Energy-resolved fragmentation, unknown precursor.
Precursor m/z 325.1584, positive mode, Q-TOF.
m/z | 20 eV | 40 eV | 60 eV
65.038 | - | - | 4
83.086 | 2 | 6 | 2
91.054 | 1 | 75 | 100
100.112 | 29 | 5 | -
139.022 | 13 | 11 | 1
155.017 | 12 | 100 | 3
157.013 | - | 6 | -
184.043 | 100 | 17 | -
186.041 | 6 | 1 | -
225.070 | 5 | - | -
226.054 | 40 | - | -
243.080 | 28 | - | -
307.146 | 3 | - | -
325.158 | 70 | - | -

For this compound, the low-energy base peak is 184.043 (C8H10NO2S+) and the high-energy base peak is 91.054 (C7H7+).
Question: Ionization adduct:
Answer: [M+H]+
Question: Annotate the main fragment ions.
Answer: 243.080 C10H15N2O3S+, 226.054 C10H12NO3S+, 184.043 C8H10NO2S+, 155.017 C7H7O2S+, 139.022 C7H7OS+, 100.112 C6H14N+, 91.054 C7H7+
Question: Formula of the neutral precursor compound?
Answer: C16H24N2O3S
Question: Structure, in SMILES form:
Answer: Cc1ccc(S(=O)(=O)NCCC(=O)NC2CCCCC2)cc1
